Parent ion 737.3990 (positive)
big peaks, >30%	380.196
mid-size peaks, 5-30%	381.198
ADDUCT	[2M+Na]+
NEUTRAL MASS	357.2052
FORMULA	C20H27N3O3
INSTRUMENT	Bruker timsTOF Pro 2
COLLISION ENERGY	20 eV
CCS	274.3
